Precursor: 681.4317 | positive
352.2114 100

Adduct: [2M+Na]+
Neutral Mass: 329.2216
Formula: C18H27N5O
Fragments: 352.2114 C18H27N5NaO+
Instrument: Bruker timsTOF Pro 2
Collision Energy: 40 eV
Ccs: 271.3
